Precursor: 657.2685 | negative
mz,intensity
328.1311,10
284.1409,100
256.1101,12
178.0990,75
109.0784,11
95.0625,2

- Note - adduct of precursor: [2M-H]-
- Proposed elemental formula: C17H19N3O4
- Name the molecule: 4-(3-ethyl-1-methyl-1H-pyrazole-5-carbonyl)-2,3,4,5-tetrahydro-1,4-benzoxazepine-5-carboxylic acid
- Which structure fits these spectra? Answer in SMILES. CCc1cc(C(=O)N2CCOc3ccccc3C2C(=O)O)n(C)n1
- Which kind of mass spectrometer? Bruker timsTOF Pro 2
- Which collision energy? 20/40/60 eV combined
- CCS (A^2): 256.4
